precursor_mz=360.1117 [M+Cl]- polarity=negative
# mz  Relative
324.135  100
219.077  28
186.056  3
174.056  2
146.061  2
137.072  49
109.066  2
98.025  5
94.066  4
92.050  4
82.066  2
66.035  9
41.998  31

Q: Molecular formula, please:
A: C18H19N3O3
Q: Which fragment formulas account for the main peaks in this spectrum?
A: 324.135 C18H18N3O3-, 137.072 C7H9N2O-, 41.998 CNO-
Q: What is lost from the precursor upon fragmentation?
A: ClH (hydrogen chloride) to 324.135
Q: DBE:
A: 11
Q: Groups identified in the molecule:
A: amide; lactam; benzene ring
Q: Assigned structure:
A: O=C(Nc1onc2c1CCCC2)C1CC(=O)N(c2ccccc2)C1
Q: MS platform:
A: Orbitrap ID-X, MSn scans merged into one pseudo-MS2
Q: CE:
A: NCE 15/20/40/60 merged
